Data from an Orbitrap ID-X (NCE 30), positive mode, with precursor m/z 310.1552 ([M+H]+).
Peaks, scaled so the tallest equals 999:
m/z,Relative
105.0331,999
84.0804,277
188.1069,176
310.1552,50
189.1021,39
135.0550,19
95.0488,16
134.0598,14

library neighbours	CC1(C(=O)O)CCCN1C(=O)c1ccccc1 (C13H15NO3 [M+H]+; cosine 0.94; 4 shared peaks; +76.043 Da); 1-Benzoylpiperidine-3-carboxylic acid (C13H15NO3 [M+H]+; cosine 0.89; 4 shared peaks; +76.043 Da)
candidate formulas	C18H19N3O2 (+0.6 ppm), C13H22F3N3S (-2.4 ppm), C12H25Cl2N5 (-2.5 ppm), C10H23N5O4S (+2.7 ppm); 14 CHNOPSFCl formulas within 5 ppm
formula	C18H19N3O2
fragments	189.1021 C11H13N2O+, 188.1069 C12H14NO+, 105.0331 C7H5O+, 84.0804 C5H10N+
diagnostic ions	105.0331 = benzoyl, 84.0804 = tetrahydropyridinium (piperidine type)
smiles	O=C(NC1CCCN(C(=O)c2ccccc2)C1)c1ccccn1
